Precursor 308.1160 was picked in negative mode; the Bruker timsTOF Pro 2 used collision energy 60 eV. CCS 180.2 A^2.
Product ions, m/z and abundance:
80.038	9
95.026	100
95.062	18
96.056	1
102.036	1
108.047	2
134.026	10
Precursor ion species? [M-H]-
Annotated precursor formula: C16H14N5O2-
The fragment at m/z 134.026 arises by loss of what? C9H10N4
Proposed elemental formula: C16H15N5O2
Calc. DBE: 12
Functional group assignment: amide, benzene ring, pyrazole
Compound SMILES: Cc1nn(C)cc1C(=O)Nc1cccc(Oc2cccnn2)c1
